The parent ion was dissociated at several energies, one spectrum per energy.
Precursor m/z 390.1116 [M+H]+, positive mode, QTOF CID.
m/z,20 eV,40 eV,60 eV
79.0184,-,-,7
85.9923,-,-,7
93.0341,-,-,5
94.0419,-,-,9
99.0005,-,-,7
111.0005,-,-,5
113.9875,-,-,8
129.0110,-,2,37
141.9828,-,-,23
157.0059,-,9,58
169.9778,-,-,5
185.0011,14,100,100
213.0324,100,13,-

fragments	185.0011 C8H6ClO3+; 157.0059 C7H6ClO2+; 129.0110 C6H6ClO+
formula	C20H20ClNO5
smiles	CCOc1c(Cl)cc(C(=O)NC2(C(=O)O)Cc3ccccc3C2)cc1OC
